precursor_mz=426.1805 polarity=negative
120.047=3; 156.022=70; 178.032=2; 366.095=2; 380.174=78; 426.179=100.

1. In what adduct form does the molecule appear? [M+HCOO]-
2. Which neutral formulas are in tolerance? C14H25F2N5O5 (-0.2 ppm), C19H28ClN3O3 (+1.0 ppm), C22H24FN3O2 (-7.8 ppm), C15H32ClN5S2 (+9.3 ppm); 63 CHNOPSFCl formulas within 10 ppm
3. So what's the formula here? C19H28ClN3O3
4. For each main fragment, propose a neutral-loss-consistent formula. 380.174 C19H27ClN3O3-
5. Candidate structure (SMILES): CC1(C)OCCC1CNC(=O)NCc1cc(Cl)ccc1N1CCOCC1
6. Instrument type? Bruker timsTOF Pro 2
7. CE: 20/40/60 eV combined
8. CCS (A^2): 204.7
